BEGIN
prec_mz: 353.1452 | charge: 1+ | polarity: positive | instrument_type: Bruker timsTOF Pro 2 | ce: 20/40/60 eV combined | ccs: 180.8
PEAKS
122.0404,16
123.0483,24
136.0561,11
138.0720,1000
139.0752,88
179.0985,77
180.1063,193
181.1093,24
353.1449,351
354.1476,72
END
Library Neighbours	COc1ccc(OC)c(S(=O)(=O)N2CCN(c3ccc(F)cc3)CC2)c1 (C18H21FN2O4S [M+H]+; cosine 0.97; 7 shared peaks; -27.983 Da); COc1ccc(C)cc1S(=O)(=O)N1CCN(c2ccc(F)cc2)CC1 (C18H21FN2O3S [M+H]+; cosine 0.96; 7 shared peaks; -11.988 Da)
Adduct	[M+H]+
Candidate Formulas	C15H20N4O6 (-1.0 ppm), C17H25N2O2PS (+1.4 ppm), C16H21FN4O2S (+2.8 ppm), C10H22Cl2N10 (-7.6 ppm), C18H24O5S (+9.9 ppm); 76 CHNOPSFCl formulas within 10 ppm
Formula	C16H21FN4O2S
Precursor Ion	C16H22FN4O2S+
Smiles	CCCn1cnc(S(=O)(=O)N2CCN(c3ccc(F)cc3)CC2)c1
